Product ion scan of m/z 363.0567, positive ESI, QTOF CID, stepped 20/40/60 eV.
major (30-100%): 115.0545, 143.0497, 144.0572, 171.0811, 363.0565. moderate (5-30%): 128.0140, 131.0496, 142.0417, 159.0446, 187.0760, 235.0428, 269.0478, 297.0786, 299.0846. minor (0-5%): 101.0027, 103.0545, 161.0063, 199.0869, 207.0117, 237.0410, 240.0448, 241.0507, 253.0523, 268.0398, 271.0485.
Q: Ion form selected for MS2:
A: [M+H]+
Q: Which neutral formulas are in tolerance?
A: C17H15ClN2O3S (+0.6 ppm), C25H11ClO (-1.2 ppm), C10H17ClF5O4P (+5.8 ppm); 159 CHNOPSFCl formulas within 10 ppm
Q: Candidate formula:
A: C17H15ClN2O3S
Q: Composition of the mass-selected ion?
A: C17H16ClN2O3S+
Q: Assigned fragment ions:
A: 299.0846 C16H15N2O2S+; 235.0428 C12H11O3S+; 171.0811 C12H11O+; 143.0497 C10H7O+; 115.0545 C9H7+
Q: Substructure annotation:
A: sulfonamide, benzene ring, pyridine, aryl chloride
Q: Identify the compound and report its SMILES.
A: CCOc1ccc2cc(S(=O)(=O)Nc3ccc(Cl)cn3)ccc2c1
